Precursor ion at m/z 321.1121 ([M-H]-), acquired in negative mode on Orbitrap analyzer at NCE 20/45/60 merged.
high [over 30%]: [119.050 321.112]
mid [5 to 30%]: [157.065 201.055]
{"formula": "C20H18O4", "class": "Linear 1,3-diarylpropanoids", "np_class": "Shikimates and Phenylpropanoids; Flavonoids", "smiles": "CC1(C)C=Cc2c(ccc(C(=O)C=Cc3ccc(O)cc3)c2O)O1", "name": "Isobavachromene", "main_family": "Moraceae"}
